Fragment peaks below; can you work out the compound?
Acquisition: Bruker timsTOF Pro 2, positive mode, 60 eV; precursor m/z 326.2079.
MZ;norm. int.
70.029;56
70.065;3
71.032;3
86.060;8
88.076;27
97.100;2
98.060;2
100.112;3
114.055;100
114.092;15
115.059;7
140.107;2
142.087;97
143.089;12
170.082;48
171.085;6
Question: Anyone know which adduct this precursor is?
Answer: [M+H]+
Question: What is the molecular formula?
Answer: C16H27N3O4
Question: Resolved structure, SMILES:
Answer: CCC1(CC)CNC(=O)C1NC(=O)CCC(=O)N1CCOCC1
